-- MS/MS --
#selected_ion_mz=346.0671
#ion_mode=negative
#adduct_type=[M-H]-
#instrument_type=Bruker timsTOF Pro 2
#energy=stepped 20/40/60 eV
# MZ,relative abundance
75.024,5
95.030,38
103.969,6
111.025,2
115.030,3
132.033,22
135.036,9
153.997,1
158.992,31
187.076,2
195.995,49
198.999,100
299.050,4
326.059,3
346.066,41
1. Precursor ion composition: C16H13FN3O3S-
2. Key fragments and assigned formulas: 158.992 C6H4FO2S-; 95.030 C6H4F-; 75.024 C6H3-
3. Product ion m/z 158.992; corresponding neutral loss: C10H9N3O
4. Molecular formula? C16H14FN3O3S
5. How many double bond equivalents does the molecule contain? 11
6. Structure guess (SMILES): O=S(=O)(Nc1nnc(CCc2ccccc2)o1)c1ccccc1F
